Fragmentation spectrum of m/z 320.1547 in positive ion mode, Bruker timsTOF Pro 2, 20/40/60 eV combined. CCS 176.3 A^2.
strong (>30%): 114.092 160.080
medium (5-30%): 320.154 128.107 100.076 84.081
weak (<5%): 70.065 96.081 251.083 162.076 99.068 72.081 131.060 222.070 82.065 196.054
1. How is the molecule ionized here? [M+H]+
2. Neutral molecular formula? C15H21N5OS
3. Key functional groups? tertiary amine, thioether, benzene ring, morpholine
4. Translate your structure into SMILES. Cc1ccc(-n2nnnc2SCCN2CCOC(C)C2)cc1
